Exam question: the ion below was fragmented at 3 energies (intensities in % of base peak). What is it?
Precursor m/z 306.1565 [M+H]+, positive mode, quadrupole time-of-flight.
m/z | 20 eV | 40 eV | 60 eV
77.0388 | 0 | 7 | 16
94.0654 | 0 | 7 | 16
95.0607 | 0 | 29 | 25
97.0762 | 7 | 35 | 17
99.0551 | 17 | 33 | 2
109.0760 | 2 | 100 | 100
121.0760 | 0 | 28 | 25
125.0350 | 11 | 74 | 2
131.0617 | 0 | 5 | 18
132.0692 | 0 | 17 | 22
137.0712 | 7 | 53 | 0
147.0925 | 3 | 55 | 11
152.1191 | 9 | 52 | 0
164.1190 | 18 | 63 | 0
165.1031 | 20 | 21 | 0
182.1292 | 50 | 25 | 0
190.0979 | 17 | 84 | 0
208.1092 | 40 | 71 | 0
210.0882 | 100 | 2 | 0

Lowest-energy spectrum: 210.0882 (C9H12N3O3+) on top. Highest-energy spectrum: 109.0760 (C6H9N2+) on top.
1. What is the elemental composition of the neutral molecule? C14H19N5O3
2. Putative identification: 1-[(2R,3S)-2-(1,5-dimethyl-1H-pyrazol-4-yl)oxolan-3-yl]-3-(4-methyl-1,2-oxazol-3-yl)urea
3. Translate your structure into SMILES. O=C(Nc1nocc1C)NC1CCOC1c1cnn(C)c1C
